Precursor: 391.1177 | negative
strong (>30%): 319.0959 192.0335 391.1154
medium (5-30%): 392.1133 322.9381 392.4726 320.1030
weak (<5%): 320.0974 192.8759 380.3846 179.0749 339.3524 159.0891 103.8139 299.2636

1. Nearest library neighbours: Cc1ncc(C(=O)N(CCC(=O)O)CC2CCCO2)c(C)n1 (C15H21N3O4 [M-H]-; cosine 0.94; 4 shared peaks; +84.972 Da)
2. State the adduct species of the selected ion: [M-H]-
3. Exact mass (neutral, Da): 392.1251
4. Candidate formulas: C18H21ClN4O4 (-0.4 ppm), C27H20OS (+3.8 ppm), C24H16N4O2 (-6.0 ppm), C17H16N10S (-7.7 ppm); 162 CHNOPSFCl formulas within 10 ppm
5. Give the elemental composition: C18H21ClN4O4
6. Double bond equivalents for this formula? 10
7. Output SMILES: Cc1nc(C(=O)N(CCC(=O)O)C2CCOCC2)nn1-c1ccc(Cl)cc1
8. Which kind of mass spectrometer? Bruker timsTOF Pro 2
9. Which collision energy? 20 eV
10. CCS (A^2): 205.5
